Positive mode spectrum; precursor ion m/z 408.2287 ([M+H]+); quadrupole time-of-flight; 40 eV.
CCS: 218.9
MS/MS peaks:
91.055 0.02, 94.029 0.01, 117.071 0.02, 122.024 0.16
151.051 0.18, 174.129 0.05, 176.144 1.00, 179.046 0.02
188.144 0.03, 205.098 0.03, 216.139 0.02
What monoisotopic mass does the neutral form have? 407.2209. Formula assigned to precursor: C24H30N3O3+. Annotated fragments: 176.144 C12H18N+, 174.129 C12H16N+, 151.051 C7H7N2O2+, 122.024 C6H4NO2+. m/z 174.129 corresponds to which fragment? C12H16N+. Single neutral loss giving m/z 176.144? C12H12N2O3. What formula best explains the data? C24H29N3O3. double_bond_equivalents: 12. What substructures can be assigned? amide; benzene ring; pyridine; piperidine. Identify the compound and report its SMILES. O=C(NCC(=O)N1CCC(Cc2ccccc2)CC1)c1ccnc(OC2CCC2)c1. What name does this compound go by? N-[2-(4-benzylpiperidin-1-yl)-2-oxoethyl]-2-cyclobutoxypyridine-4-carboxamide.
